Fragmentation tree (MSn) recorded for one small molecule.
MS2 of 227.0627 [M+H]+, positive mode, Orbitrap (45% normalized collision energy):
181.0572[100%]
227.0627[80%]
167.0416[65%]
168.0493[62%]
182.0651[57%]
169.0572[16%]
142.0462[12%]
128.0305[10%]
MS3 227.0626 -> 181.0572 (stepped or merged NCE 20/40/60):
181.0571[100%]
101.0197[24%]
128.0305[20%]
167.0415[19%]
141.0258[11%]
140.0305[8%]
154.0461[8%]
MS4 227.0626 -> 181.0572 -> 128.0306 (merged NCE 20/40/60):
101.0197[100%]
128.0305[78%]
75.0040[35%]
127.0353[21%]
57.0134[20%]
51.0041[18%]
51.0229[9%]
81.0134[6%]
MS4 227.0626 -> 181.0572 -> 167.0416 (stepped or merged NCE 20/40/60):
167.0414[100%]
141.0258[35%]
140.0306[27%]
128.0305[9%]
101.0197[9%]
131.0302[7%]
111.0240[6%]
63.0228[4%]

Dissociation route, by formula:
C10H9F2N2O2+ -(CH2O2)-> C9H7F2N2+ -(C3H3N)-> C6H4F2N+
C10H9F2N2O2+ -(CH2O2)-> C9H7F2N2+ -(CH2)-> C8H5F2N2+
FORMULA: C10H8F2N2O2
SMILES: OC(=O)Cn1c(C)nc2cc(F)c(F)cc21
NAME: 2-(5,6-difluoro-2-methyl-1H-1,3-benzodiazol-1-yl)acetic acid
